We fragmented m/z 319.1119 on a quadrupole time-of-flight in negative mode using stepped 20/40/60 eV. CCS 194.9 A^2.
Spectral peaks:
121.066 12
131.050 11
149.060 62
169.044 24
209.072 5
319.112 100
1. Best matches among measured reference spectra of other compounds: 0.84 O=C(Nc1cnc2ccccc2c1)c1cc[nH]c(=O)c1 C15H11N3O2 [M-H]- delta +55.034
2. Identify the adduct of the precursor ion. [M-H]-
3. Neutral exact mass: 320.1195
4. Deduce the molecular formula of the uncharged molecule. C16H20N2O3S
5. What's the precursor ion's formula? C16H19N2O3S-
6. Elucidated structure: CC(C)c1nc(C(=O)NC(CO)Cc2ccc(O)cc2)cs1
